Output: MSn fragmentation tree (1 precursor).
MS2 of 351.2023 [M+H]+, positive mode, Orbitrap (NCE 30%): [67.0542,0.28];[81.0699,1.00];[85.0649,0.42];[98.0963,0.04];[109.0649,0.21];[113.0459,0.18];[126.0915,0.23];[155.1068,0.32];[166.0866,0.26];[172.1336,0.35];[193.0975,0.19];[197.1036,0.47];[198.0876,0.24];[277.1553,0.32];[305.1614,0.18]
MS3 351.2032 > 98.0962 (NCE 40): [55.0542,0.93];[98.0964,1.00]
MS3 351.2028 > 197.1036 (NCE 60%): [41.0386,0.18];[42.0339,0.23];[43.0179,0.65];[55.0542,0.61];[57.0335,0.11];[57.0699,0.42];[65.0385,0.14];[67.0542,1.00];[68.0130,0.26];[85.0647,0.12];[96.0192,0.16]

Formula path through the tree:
C17H27N4O4+ -(C11H15N3O4)-> C6H12N+
C17H27N4O4+ -(C9H14O2)-> C8H13N4O2+
Formula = C17H26N4O4
Smiles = CCOC(=O)C1CCC(NC(=O)c2cn(C3CCOCC3)nn2)CC1
